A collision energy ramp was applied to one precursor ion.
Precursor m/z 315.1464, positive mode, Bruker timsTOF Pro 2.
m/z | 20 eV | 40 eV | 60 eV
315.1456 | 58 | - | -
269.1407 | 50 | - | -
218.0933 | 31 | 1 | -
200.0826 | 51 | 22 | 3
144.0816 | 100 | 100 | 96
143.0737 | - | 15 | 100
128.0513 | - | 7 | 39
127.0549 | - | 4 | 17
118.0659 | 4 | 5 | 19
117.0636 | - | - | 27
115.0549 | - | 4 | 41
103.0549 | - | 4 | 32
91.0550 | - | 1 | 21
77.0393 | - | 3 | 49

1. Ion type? [M+H]+
2. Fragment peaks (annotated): 269.1407 C15H17N4O+, 200.0826 C11H10N3O+, 77.0393 C6H5+
3. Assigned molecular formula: C16H18N4O3
4. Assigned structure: Cc1c(CC(=O)N(CC(=O)O)C2CC2)nnn1-c1ccccc1
